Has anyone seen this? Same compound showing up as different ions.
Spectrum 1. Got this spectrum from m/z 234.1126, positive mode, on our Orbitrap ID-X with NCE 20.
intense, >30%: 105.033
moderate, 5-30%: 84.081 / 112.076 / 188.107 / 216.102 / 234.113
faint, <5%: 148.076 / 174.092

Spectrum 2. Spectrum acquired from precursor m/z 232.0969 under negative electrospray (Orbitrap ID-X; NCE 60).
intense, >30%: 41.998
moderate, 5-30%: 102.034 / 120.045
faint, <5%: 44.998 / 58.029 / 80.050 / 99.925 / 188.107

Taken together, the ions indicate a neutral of 233.1053 from 234.1126 as [M+H]+, 233.1042 from 232.0969 as [M-H]-.
FORMULA: C13H15NO3
FRAGMENTS: from the [M-H]- precursor, 188.107 C12H14NO-; 120.045 C7H6NO-; 102.034 C7H4N-; 44.998 CHO2-; 41.998 CNO-
SMILES: c1cccc(C(=O)N2CCCC(C(=O)O)C2)c1
NAME: 1-Benzoylpiperidine-3-carboxylic acid
